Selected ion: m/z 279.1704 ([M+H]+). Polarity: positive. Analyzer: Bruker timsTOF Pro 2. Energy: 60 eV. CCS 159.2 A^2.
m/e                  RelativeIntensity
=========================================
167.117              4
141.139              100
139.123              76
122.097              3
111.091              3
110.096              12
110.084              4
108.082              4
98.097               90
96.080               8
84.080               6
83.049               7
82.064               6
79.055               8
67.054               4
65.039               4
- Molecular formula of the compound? C15H22N2O3
- functional_groups: carboxylic acid, amide, tertiary amine, piperidine, piperazine
- Top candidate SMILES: O=C(O)C1(C(=O)N2CCN3CCCCC3C2)CC=CC1
